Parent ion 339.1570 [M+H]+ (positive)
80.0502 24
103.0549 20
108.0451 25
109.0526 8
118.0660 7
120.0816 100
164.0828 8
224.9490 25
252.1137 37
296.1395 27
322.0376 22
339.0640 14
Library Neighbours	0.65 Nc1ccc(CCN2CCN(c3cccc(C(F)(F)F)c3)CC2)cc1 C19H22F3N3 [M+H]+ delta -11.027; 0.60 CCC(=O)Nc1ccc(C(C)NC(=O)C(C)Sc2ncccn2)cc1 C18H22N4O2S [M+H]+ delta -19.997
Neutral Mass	338.1491
Candidate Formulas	C15H27ClO6 (+0.3 ppm), C17H18N6O2 (+1.8 ppm), C11H20F2N6O4 (-5.0 ppm), C14H22N6O2S (-8.2 ppm), C14H19F5N4 (-9.7 ppm); 56 CHNOPSFCl formulas within 10 ppm
Formula	C17H18N6O2
Smiles	Cc1nnnn1C(Cc1ccccc1)C(=O)NCc1cccc(=O)[nH]1
Instrument	Bruker timsTOF Pro 2
Collision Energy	20/40/60 eV combined
Ccs	173.9
